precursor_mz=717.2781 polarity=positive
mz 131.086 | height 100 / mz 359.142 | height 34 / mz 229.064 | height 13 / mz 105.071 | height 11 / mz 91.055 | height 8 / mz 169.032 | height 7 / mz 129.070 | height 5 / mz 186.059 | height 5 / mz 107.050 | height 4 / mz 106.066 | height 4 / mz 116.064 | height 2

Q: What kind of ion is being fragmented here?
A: [2M+H]+
Q: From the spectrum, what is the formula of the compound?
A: C19H22N2O3S
Q: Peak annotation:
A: 359.142 C19H23N2O3S+; 229.064 C9H13N2O3S+; 131.086 C10H11+
Q: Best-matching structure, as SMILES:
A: CS(=O)(=O)c1ccc(CNC(=O)NC2CC(c3ccccc3)C2)cc1
Q: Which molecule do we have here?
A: 1-[(4-methanesulfonylphenyl)methyl]-3-(3-phenylcyclobutyl)urea
Q: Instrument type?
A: Bruker timsTOF Pro 2
Q: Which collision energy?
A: 60 eV
Q: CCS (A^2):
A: 256.9
